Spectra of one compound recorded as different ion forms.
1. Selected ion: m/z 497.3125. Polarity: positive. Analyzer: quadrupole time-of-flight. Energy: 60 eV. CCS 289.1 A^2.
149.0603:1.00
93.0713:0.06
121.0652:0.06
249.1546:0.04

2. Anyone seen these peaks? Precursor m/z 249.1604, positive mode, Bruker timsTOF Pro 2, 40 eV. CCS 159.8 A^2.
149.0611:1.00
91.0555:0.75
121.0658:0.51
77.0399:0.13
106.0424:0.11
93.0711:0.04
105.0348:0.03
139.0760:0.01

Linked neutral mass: 248.1526 from 497.3125 as [2M+H]+, 248.1531 from 249.1604 as [M+H]+
FORMULA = C14H20N2O2
FRAGMENTS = from the [M+H]+ precursor, 149.0611 C9H9O2+, 121.0658 C8H9O+, 106.0424 C7H6O+, 91.0555 C7H7+, 77.0399 C6H5+
SMILES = C1CC(N)CCN1C(=O)c1ccc(C)c(OC)c1
